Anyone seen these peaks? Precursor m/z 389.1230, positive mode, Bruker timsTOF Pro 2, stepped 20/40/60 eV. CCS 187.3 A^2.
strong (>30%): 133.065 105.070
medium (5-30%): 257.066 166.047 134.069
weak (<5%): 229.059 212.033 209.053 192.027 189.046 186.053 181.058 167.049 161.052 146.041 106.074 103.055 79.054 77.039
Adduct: [M+H]+
Candidate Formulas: C19H15F3N4O2 (+2.6 ppm), C17H23F2N2O2PS (-7.4 ppm), C9H19F3N10S2 (-7.8 ppm); 158 CHNOPSFCl formulas within 10 ppm
Formula: C19H15F3N4O2
Fragments: 257.066 C10H8F3N4O+, 105.070 C8H9+, 79.054 C6H7+
Diagnostic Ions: 77.039 = phenyl
Smiles: O=C(NC1CCOc2ccccc21)c1cn(-c2ccccc2C(F)(F)F)nn1
